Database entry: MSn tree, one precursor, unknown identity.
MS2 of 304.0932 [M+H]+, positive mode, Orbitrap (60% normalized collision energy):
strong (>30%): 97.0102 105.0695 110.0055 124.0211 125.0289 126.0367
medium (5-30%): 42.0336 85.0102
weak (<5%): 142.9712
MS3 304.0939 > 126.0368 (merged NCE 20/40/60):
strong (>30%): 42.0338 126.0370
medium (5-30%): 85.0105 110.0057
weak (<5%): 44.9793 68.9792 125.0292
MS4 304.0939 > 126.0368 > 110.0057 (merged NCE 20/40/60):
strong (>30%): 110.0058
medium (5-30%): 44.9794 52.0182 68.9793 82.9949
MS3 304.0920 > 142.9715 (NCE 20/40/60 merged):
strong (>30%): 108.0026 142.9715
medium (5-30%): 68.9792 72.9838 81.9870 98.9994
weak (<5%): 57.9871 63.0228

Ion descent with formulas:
C15H18N3S2+ -(C9H10N2S)-> C6H8NS+ -(CH4)-> C5H4NS+
Formula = C15H17N3S2
Smiles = CC(=NNC(=S)NCCc1ccccc1)c1cccs1
